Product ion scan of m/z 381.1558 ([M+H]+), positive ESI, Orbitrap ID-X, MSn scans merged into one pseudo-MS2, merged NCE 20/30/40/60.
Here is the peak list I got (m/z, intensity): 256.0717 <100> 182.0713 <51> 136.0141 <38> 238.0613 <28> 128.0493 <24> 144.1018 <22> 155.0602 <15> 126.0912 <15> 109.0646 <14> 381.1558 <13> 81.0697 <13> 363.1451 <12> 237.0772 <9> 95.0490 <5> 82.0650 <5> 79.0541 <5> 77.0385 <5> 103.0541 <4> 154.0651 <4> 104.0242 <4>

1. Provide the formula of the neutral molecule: C20H20N4O4
2. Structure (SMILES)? O=C(NC1CCCCC1C(=O)O)c1c[nH]n2c(=O)cc(-c3ccccc3)nc12
